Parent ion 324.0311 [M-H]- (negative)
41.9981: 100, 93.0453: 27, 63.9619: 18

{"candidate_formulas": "C9H18ClF2NO3S2 (-0.3 ppm), C14H13Cl2N3O2 (-0.3 ppm), C11H16ClNO6S (-1.0 ppm); 45 CHNOPSFCl formulas within 5 ppm", "formula": "C14H13Cl2N3O2", "diagnostic_ions": "41.9981 = cyanate", "smiles": "O=C(C(O)c1cc(Cl)cc(Cl)c1)N1CCc2[nH]ncc2C1", "instrument": "Orbitrap ID-X", "collision_energy": "NCE 60%"}
